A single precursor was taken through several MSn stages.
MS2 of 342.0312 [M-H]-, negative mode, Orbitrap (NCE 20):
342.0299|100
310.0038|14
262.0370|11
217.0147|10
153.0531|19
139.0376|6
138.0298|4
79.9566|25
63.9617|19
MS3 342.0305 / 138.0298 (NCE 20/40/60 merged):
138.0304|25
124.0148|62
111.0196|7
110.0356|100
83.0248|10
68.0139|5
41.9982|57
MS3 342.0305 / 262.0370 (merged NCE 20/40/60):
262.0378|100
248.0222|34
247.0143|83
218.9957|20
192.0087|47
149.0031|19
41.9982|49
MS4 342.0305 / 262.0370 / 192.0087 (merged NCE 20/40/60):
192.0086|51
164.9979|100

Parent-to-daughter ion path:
C13H13ClN3O4S-, minus C8H9ClO2S gives C5H4N3O2-
Formula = C13H14ClN3O4S
Smiles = COc1ncc(NS(=O)(=O)Cc2cccc(Cl)c2)c(OC)n1
